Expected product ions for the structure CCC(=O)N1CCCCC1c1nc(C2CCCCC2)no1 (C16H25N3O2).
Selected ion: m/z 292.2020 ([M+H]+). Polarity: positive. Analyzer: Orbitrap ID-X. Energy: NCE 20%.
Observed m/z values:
30-100%: 84.0805 / 140.1068 | 5-30%: 125.1070 / 168.1019 / 236.1758 / 292.2023
